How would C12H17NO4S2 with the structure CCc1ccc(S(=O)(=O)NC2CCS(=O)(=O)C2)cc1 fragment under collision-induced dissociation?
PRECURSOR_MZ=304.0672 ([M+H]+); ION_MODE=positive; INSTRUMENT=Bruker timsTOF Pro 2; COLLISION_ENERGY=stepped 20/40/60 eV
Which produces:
strong (>30%): 77.0386 [C6H5+] 79.0542 [C6H7+] 103.0544 [C8H7+] 105.0701 [C8H9+] 169.0325 [C8H9O2S+]
weak (<5%): 171.0282 286.0563 [C12H16NO3S2+]
Collision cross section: 165.5
